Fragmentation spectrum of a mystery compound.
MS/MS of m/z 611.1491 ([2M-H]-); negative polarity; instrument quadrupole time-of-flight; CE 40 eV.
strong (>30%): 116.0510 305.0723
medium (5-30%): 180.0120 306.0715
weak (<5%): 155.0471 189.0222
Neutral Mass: 306.0787
Formula: C13H14N4O3S
Smiles: CCCn1c(O)nnc1S(=O)(=O)Cc1ccccc1C#N
